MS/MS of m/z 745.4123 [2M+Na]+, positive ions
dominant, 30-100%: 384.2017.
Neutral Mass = 361.2114
Formula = C18H27N5O3
Fragments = 384.2017 C18H27N5NaO3+
Instrument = Bruker timsTOF Pro 2
Collision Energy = 40 eV
Ccs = 274.8
